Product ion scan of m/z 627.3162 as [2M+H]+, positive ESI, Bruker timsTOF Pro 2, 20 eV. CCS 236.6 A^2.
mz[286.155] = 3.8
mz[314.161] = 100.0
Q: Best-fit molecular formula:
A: C16H19N5O2
Q: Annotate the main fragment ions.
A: 314.161 C16H20N5O2+
Q: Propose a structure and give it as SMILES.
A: CC1CC(NC(=O)Cc2cnnn2C)C(=O)N1c1ccccc1
